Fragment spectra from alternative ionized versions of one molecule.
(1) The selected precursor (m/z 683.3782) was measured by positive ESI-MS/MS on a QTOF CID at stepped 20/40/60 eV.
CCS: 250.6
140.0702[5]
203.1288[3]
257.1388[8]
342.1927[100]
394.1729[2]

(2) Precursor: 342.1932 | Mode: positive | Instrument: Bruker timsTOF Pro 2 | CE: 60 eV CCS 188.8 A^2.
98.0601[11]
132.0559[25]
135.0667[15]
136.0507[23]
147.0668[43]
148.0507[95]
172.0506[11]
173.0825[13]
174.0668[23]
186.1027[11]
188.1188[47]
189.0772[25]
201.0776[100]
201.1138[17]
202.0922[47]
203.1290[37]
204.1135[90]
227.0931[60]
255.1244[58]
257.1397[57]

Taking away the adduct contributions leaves 341.1855 from 683.3782 as [2M+H]+; 341.1859 from 342.1932 as [M+H]+.
FORMULA: C18H23N5O2
FRAGMENTS: from the [M+H]+ precursor, 257.1397 C14H17N4O+, 255.1244 C14H15N4O+, 227.0931 C12H11N4O+, 201.0776 C10H9N4O+, 148.0507 C7H6N3O+
SMILES: c1(CCN2CCCC2=O)nc(-c2ccc(N3CCCCC3)nc2)no1
